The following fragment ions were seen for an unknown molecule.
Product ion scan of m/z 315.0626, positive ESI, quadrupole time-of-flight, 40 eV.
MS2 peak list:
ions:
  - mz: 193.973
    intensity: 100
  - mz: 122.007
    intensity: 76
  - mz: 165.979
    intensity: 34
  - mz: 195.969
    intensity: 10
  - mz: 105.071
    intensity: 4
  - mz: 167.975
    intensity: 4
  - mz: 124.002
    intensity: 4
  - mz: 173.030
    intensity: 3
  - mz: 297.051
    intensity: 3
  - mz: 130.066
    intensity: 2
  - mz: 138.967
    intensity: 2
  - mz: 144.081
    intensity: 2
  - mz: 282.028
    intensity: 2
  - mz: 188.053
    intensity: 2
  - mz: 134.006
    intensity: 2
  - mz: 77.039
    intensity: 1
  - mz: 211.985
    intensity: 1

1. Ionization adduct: [M+H]+
2. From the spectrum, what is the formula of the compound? C16H14N2OS2
3. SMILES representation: Cc1ccc(C)c(NC(=O)c2csc(-c3cccs3)n2)c1
